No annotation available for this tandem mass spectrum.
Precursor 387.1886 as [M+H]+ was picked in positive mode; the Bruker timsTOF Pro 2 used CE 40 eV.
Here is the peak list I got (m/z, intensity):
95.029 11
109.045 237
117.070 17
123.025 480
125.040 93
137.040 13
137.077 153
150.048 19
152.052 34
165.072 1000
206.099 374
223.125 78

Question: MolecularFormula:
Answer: C22H24F2N2O2
Question: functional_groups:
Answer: amide, secondary amine, benzene ring, piperidine, aryl fluoride
Question: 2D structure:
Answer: O=C(c1ccccc1F)N1CCC(NC2CCCOc3cc(F)ccc32)CC1
